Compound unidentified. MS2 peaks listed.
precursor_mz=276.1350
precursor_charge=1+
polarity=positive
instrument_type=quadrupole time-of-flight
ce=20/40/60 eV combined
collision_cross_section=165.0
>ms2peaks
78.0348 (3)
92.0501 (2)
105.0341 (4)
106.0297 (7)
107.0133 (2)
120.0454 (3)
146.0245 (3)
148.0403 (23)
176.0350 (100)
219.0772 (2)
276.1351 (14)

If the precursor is [M+H]+, then M = 276.1350 - 1.0073 = 275.1277 Da.
How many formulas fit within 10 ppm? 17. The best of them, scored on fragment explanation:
C14H17N3O3 +2.7 ppm, 100%
C12H19F2N3S +3.4 ppm, 72%
C9H18ClN7O +5.8 ppm, 91%
C8H18N7O2P +6.4 ppm, 83%
C9H17F4N3O2 +7.4 ppm, 68%
In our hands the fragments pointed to C14H17N3O3: +2.7 ppm, RDBE 8.
Annotated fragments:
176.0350 C9H6NO3+, loss of C5H12N2
148.0403 C8H6NO2+, loss of C6H12N2O
146.0245 C8H4NO2+, loss of C6H14N2O
120.0454 C7H6NO+, loss of C7H12N2O2
106.0297 C6H4NO+, loss of C8H14N2O2
105.0341 C7H5O+, loss of C7H13N3O2; benzoyl
Explained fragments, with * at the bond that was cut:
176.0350 *C(=O)c1cccc2c1OCC(=O)N2
148.0403 *c1cccc2c1OCC(=O)N2
146.0245 *c1cccc2c1OCC(=O)N2
Note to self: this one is CC1CN(C(=O)c2cccc3c2OCC(=O)N3)CCN1, C14H17N3O3.
